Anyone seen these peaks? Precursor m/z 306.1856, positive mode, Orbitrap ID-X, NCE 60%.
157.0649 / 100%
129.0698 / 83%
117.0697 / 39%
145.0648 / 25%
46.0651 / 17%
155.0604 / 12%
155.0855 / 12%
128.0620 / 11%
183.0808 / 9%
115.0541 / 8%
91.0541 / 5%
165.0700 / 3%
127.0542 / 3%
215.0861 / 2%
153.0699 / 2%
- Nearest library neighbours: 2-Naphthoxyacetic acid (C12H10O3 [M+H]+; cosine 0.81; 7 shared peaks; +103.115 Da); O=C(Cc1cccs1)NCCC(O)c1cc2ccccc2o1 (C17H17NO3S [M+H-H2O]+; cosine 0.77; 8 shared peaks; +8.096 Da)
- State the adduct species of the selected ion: [M+H]+
- Possible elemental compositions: C21H23NO (+1.2 ppm), C8H22F3N7O2 (-1.3 ppm), C13H24F5NO (+1.7 ppm), C18H24FNO2 (-2.6 ppm), C11H24FN7S (-4.8 ppm); 8 CHNOPSFCl formulas within 5 ppm
- Formula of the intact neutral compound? C21H23NO
- To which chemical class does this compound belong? Naphthalenes
- Predicted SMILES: CN(C)C(CCOc1cccc2ccccc12)c1ccccc1
- Best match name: Dapoxetine
